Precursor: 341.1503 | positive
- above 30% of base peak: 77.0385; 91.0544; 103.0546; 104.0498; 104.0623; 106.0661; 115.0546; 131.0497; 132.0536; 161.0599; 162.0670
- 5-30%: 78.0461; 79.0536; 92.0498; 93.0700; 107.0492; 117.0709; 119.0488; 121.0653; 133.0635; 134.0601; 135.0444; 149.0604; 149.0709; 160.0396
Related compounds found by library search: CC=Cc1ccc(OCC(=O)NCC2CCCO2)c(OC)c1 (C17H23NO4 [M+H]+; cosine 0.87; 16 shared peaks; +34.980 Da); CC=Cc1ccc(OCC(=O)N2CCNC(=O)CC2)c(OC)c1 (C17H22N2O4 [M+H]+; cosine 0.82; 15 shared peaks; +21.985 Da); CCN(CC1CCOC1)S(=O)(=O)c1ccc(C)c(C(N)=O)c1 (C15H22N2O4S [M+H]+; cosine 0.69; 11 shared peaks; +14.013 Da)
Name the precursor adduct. [M+H]+
Best-fit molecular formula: C19H20N2O4
Formula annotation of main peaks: 131.0497 C9H7O+; 104.0623 C8H8+; 91.0544 C7H7+
Notable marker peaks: 91.0544 = benzyl/tropylium; 77.0385 = phenyl
Structure, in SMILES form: C=CCc1ccc(OCC(=O)Nc2cccc(C(N)=O)c2)c(OC)c1
Instrument: Bruker timsTOF Pro 2
Which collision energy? 60 eV
Collision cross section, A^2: 190.1
